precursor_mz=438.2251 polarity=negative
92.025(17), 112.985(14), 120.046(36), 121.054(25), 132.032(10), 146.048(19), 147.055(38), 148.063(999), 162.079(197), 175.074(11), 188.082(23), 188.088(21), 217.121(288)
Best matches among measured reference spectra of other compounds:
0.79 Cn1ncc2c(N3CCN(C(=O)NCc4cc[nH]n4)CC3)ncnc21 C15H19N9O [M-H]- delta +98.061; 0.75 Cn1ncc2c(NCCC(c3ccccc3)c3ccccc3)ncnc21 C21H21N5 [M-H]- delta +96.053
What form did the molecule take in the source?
[M+HCOO]-
Formula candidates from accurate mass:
C21H27N7O (-2.1 ppm), C20H34ClF2NO2 (+5.8 ppm), C13H31ClF3N7O (+9.7 ppm); 48 CHNOPSFCl formulas within 10 ppm
So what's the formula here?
C21H27N7O
Can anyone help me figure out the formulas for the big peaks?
217.121 C10H13N6-; 162.079 C7H8N5-; 148.063 C6H6N5-
Note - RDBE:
12
Which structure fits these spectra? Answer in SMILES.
Cc1cc(C)cc(C(C)NC(=O)N2CCN(c3ncnc4c3cnn4C)CC2)c1
Which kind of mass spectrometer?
Bruker timsTOF Pro 2
Collision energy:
60 eV
Collision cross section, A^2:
212.9
